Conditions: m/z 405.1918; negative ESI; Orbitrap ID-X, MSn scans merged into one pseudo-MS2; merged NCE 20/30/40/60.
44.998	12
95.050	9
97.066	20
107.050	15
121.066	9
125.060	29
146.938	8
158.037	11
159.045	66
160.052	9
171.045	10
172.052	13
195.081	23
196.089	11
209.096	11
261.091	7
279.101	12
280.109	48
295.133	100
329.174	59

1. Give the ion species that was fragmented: [M+HCOO]-
2. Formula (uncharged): C21H28O5
3. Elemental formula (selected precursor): C22H29O7-
4. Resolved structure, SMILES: CC12C=CC(=O)C=C1CCC1C2C(O)CC2(C)C1CCC2(O)C(=O)CO
5. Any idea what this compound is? prednisolone
